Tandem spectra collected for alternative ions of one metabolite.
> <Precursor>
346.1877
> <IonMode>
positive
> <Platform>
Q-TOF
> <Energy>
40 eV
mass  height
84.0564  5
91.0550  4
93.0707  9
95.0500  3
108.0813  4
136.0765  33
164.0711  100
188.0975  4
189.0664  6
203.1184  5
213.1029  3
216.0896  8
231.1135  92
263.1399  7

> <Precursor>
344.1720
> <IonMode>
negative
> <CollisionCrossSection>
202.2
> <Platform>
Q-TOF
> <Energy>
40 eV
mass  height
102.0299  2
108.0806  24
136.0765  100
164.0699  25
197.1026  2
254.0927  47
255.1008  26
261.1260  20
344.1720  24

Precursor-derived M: 345.1804 from 346.1877 as [M+H]+; 345.1793 from 344.1720 as [M-H]-.
What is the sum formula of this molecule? C17H23N5O3
Peak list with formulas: from the [M+H]+ precursor, 263.1399 C14H19N2O3+; 231.1135 C13H15N2O2+; 216.0896 C10H10N5O+; 164.0711 C9H10NO2+; 136.0765 C8H10NO+
SMILES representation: COC1CC(c2nncn2C)N(C(=O)c2cc(O)nc(C(C)C)c2)C1
